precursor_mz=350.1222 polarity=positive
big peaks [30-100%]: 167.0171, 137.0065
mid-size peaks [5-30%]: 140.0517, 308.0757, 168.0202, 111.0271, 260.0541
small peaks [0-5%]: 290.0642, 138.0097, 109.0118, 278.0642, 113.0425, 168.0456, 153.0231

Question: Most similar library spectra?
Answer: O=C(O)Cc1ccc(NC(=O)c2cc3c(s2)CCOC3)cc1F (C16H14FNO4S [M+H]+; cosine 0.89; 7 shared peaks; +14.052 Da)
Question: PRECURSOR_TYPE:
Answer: [M+H]+
Question: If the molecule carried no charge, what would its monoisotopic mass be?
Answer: 349.1148
Question: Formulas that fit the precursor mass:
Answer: C18H20FNO3S (+0.4 ppm), C15H21F2NO4S (-2.9 ppm), C13H18ClF2N5O2 (+9.2 ppm); 77 CHNOPSFCl formulas within 10 ppm
Question: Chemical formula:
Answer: C18H20FNO3S
Question: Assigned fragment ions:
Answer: 308.0757 C15H15FNO3S+; 260.0541 C14H11FNOS+; 140.0517 C7H10NS+
Question: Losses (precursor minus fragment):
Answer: C3H6 (propene) to 308.0757
Question: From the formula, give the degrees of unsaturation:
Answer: 9
Question: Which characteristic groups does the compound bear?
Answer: amide, methoxy, benzene ring, thiophene, aryl fluoride
Question: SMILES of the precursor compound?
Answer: COc1ccc(N(C(=O)c2cc3c(s2)CCOC3)C(C)C)cc1F
Question: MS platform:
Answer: Bruker timsTOF Pro 2
Question: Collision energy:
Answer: 40 eV
Question: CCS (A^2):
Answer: 264.4
